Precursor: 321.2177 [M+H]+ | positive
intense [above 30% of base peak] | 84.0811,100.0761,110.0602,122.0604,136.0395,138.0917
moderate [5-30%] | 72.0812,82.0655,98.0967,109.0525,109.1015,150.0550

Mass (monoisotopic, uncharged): 320.2100. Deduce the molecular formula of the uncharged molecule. C18H28N2O3. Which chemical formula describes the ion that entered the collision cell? C18H29N2O3+. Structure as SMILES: CCOc1ccccc1NC(=O)CNC1CC(C)(C)OC1(C)C. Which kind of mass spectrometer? Bruker timsTOF Pro 2. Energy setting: 40 eV. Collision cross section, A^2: 181.8.
